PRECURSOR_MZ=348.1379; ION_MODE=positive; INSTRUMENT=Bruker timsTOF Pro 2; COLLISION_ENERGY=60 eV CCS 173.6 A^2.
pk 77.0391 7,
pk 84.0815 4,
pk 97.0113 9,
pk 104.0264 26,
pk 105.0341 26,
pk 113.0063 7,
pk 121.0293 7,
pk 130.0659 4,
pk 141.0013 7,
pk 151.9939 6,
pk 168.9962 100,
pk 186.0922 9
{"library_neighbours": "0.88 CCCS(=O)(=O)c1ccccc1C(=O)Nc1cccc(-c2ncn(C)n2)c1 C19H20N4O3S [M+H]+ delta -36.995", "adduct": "[M+H]+", "candidate_formulas": "C11H20F3N3O6 (+0.6 ppm), C17H21N3O3S (+0.8 ppm), C13H24ClF2NO5 (-1.4 ppm), C19H22ClNO3 (+5.2 ppm), C17H18FN3O4 (+7.2 ppm); 69 CHNOPSFCl formulas within 10 ppm", "formula": "C17H21N3O3S", "rdbe": "9", "smiles": "CCS(=O)(=O)c1ccccc1C(=O)N1CCCC1Cn1cccn1", "name": "1-({1-[2-(ethanesulfonyl)benzoyl]pyrrolidin-2-yl}methyl)-1H-pyrazole"}
